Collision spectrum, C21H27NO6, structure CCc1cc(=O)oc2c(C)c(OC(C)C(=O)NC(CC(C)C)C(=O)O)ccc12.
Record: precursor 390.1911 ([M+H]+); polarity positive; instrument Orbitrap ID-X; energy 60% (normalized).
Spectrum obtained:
ABUNDANT [30-100%]: 86.0963, 159.0807, 205.0865
LESS ABUNDANT [5-30%]: 91.0542, 121.0649, 175.0758, 203.0708, 231.1021
